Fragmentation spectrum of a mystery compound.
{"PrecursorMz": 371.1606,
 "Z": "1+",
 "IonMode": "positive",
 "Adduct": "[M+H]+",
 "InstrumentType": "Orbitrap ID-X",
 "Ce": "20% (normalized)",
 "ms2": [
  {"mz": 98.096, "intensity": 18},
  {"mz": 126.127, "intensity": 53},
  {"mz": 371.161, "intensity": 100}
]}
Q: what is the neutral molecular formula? C21H26N2S2
Output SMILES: CSc1ccc2c(c1)N(CCC1CCCCN1C)c1ccccc1S2
